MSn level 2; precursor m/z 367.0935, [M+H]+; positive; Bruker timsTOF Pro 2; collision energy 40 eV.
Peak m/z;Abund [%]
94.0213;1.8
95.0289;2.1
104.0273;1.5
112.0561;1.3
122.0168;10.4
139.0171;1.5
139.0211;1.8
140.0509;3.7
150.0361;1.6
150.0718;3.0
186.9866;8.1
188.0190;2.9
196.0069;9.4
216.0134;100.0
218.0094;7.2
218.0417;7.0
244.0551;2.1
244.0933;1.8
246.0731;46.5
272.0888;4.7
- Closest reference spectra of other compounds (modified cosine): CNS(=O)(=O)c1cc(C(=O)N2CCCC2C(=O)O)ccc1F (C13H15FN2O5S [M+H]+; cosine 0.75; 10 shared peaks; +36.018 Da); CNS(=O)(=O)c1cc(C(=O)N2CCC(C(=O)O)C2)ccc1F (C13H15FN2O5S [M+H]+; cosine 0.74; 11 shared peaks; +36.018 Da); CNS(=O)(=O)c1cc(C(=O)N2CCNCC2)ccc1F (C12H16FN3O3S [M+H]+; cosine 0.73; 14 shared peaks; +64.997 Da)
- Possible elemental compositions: C17H16F2N2O3S (+3.4 ppm), C22H19ClOS (+4.7 ppm), C10H16F5N4O3P (-4.9 ppm), C9H20F2N4O5S2 (+5.2 ppm), C10H13F3N8O2S (+7.6 ppm); 148 CHNOPSFCl formulas within 10 ppm
- Composition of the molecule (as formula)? C17H16F2N2O3S
- Peak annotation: 272.0888 C16H12F2NO+, 246.0731 C14H10F2NO+, 216.0134 C8H7FNO3S+, 196.0069 C8H6NO3S+, 186.9866 C7H4FO3S+
- Structure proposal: CNS(=O)(=O)c1cc(C(=O)N2CCCc3cc(F)ccc32)ccc1F
- Compound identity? 2-fluoro-5-(6-fluoro-1,2,3,4-tetrahydroquinoline-1-carbonyl)-N-methylbenzene-1-sulfonamide
